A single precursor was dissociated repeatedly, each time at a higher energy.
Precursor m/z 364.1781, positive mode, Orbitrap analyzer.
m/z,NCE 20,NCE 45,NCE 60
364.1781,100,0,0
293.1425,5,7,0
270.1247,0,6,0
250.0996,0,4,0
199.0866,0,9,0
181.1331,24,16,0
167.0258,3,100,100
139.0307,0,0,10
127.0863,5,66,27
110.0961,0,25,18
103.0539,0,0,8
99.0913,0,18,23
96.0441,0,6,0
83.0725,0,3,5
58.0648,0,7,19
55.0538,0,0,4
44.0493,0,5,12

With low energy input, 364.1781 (C19H27ClN3O2+) is the prominent product ion; with high energy input, 167.0258 (C9H8ClO+) is.
{"adduct": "[M+H]+", "fragments": "181.1331 C10H17N2O+; 167.0258 C9H8ClO+; 139.0307 C8H8Cl+; 127.0863 C6H11N2O+; 110.0961 C7H12N+; 99.0913 C5H11N2+; 58.0648 C3H8N+; 44.0493 C2H6N+", "formula": "C19H26ClN3O2", "smiles": "Cc1cc(Cl)c(C(=O)NC2CCN(C3CCN(C)C3=O)CC2)cc1C", "name": "2-chloro-4,5-dimethyl-N-[1-(1-methyl-2-oxopyrrolidin-3-yl)piperidin-4-yl]benzamide"}
